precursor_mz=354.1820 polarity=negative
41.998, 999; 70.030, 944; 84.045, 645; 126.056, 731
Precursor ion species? [M-H]-. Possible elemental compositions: C20H25N3O3 (-0.9 ppm), C13H31ClN5O2P (-3.1 ppm), C13H30FN5OS2 (+4.8 ppm); 20 CHNOPSFCl formulas within 5 ppm. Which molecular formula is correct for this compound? C20H25N3O3. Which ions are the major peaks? 126.056 C6H8NO2-, 84.045 C4H6NO-, 70.030 C3H4NO-, 41.998 CNO-. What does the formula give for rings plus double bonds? 10. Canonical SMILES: CC1(C(=O)NC2CC(=O)N(C3CC3c3ccccc3)C2)CCC(=O)NC1. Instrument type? Orbitrap ID-X. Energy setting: NCE 60%.
